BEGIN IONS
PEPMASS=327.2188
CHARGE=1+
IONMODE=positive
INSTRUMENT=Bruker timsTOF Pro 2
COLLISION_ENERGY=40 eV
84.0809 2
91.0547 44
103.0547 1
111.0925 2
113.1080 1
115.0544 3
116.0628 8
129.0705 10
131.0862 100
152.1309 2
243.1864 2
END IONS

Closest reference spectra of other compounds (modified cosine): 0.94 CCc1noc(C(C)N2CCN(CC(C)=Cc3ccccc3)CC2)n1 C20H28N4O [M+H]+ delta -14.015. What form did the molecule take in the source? [M+H]+. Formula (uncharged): C19H26N4O. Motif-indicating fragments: 91.0547 = benzyl/tropylium. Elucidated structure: CC(=Cc1ccccc1)CN1CCN(C(C)c2nc(C)no2)CC1. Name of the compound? 1-[1-(3-methyl-1,2,4-oxadiazol-5-yl)ethyl]-4-(2-methyl-3-phenylprop-2-en-1-yl)piperazine.
